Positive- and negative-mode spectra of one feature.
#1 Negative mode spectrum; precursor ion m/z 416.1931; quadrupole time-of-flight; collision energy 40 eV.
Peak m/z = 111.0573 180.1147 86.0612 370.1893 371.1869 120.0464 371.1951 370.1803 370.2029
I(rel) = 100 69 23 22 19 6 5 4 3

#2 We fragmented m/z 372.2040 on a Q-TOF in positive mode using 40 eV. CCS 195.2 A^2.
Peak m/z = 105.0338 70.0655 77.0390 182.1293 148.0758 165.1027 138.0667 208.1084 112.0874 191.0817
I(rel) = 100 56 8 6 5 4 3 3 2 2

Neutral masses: 371.1949 from 416.1931 as [M+HCOO]-; 371.1967 from 372.2040 as [M+H]+.
- Which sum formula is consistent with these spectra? C19H25N5O3
- Key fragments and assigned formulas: from the [M+HCOO]- precursor, 370.1893 C19H24N5O3-; 180.1147 C9H14N3O-; 120.0464 C7H6NO-; 111.0573 C5H7N2O-; 86.0612 C4H8NO-
- Structural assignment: CC(C)c1nc(C2CCCN2C(=O)NCCNC(=O)c2ccccc2)no1
